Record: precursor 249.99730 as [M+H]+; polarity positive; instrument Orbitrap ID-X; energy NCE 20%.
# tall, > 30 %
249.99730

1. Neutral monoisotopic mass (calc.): 248.9902
2. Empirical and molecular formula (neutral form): C10H8BrN3
